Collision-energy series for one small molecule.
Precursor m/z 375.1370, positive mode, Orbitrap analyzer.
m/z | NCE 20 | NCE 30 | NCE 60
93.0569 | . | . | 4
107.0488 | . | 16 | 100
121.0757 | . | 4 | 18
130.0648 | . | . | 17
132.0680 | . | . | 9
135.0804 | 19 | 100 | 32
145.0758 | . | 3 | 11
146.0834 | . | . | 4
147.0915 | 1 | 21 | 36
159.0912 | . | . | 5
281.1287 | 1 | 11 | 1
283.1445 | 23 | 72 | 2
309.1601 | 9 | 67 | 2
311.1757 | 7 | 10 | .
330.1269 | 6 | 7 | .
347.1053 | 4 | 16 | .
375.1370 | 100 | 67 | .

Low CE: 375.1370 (C19H23N2O4S+) most intense. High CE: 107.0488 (C7H7O+) most intense.
Adduct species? [M+H]+. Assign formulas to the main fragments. 347.1053 C17H19N2O4S+, 311.1757 C19H23N2O2+, 309.1601 C19H21N2O2+, 283.1445 C17H19N2O2+, 281.1287 C17H17N2O2+, 147.0915 C9H11N2+, 145.0758 C9H9N2+, 135.0804 C9H11O+. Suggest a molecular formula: C19H22N2O4S. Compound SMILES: CCOc1ccc(CC(=O)Nc2ccc(N3CCCS3(=O)=O)cc2)cc1.
